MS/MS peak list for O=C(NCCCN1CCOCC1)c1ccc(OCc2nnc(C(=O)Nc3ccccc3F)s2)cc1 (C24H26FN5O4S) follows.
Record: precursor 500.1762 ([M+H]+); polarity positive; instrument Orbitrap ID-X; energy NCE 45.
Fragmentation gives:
121.028 39 C7H5O2+
128.107 37 C7H14NO+
139.001 20
150.035 37
160.039 100 C9H6NO2+
164.051 31
177.078 204
217.097 999 C12H13N2O2+
264.146 21
304.165 33
356.049 474
413.107 255 C20H18FN4O3S+
